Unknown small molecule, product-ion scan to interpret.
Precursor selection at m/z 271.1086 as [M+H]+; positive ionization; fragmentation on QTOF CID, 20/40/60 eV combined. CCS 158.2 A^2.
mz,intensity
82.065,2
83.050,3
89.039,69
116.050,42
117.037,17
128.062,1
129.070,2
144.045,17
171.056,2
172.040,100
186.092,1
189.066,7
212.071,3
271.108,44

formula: C15H14N2O3
smiles: O=C(c1ocnc1-c1ccccc1)N1C2COCC1C2
